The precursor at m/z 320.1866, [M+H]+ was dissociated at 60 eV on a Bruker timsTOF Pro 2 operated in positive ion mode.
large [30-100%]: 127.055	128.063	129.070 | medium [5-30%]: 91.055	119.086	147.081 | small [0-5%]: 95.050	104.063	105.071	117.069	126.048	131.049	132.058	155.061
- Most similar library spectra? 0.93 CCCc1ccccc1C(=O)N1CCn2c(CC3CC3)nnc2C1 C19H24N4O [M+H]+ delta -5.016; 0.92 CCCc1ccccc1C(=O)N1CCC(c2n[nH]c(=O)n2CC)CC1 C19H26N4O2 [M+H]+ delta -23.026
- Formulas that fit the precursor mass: C18H25NO4 (+3.0 ppm), C19H26FNS (+7.3 ppm), C15H29NO4S (-7.5 ppm); 20 CHNOPSFCl formulas within 10 ppm
- What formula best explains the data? C18H25NO4
- Fragment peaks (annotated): 147.081 C10H11O+; 129.070 C10H9+; 128.063 C10H8+; 127.055 C10H7+; 91.055 C7H7+
- Canonical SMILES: CC(C)c1ccccc1C(=O)NCC(C(=O)O)C1CCOCC1
- Can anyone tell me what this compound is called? 2-(oxan-4-yl)-3-{[2-(propan-2-yl)phenyl]formamido}propanoic acid
